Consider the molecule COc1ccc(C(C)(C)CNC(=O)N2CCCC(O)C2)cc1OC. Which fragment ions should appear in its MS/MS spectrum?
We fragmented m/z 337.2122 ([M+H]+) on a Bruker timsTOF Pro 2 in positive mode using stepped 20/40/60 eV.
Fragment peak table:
- ABUNDANT, 30-100%: 84.081 102.092 128.071 145.098 151.076 193.123 337.213
- LESS ABUNDANT, 5-30%: 107.049 124.052 136.053 138.068 165.091 199.145
- LOW ABUNDANCE, 0-5%: 67.054 85.065 127.087
CCS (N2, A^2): 174.6
